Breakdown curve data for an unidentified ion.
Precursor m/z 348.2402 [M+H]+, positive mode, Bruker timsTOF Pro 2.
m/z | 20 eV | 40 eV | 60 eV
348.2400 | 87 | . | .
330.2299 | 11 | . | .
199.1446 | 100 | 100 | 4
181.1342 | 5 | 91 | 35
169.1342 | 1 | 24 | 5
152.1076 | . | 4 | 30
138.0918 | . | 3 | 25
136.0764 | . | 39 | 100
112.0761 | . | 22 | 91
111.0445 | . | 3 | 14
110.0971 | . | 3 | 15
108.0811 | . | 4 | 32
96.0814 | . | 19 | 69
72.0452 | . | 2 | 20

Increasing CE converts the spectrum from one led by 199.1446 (C10H19N2O2+) to one led by 136.0764 (C8H10NO+).
Question: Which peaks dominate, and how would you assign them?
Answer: 330.2299 C18H28N5O+; 199.1446 C10H19N2O2+; 181.1342 C10H17N2O+; 169.1342 C9H17N2O+; 152.1076 C9H14NO+; 138.0918 C8H12NO+; 136.0764 C8H10NO+; 112.0761 C6H10NO+
Question: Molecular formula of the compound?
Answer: C18H29N5O2
Question: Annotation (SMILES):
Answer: CN(C)C(=O)CC1(O)CCCN(Cc2nnc(C3CC3)n2C2CC2)C1
Question: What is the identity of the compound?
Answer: 2-{1-[(4,5-dicyclopropyl-4H-1,2,4-triazol-3-yl)methyl]-3-hydroxypiperidin-3-yl}-N,N-dimethylacetamide
